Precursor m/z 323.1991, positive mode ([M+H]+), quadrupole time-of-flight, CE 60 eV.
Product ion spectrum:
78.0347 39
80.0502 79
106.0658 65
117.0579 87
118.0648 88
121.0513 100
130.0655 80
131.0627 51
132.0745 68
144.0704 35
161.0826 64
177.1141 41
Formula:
C18H22N6
What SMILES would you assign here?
CC(C)(C)c1nnc2ccc(N3CCCC3c3cccnc3)nn12
